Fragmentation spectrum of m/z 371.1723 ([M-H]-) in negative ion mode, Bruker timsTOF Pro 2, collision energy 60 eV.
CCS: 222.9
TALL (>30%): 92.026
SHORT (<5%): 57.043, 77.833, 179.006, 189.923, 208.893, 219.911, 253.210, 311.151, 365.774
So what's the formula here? C19H24N4O4
Structural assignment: CCOc1ccc(C(=O)NCC(=O)Nc2cnn(CC3CCCO3)c2)cc1
